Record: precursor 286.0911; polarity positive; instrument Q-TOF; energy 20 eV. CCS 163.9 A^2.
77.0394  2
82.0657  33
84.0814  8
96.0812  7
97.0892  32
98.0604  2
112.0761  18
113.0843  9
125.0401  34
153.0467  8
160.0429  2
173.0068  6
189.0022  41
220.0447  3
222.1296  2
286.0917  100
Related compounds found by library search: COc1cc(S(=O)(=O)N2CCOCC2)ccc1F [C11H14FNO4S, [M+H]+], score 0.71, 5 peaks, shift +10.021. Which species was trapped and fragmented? [M+H]+. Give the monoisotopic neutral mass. 285.0835. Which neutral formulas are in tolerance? C7H16ClN5O5 (-0.6 ppm), C13H16FNO3S (+1.2 ppm), C16H15NO2S (+5.2 ppm), C11H16ClN5S (+8.2 ppm), C13H13F2NO4 (+9.0 ppm); 29 CHNOPSFCl formulas within 10 ppm. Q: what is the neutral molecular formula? C13H16FNO3S. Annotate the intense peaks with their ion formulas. 189.0022 C7H6FO3S+; 125.0401 C7H6FO+; 82.0657 C5H8N+. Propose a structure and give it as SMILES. C#CC(C)(C)N(C)S(=O)(=O)c1ccc(F)c(OC)c1.
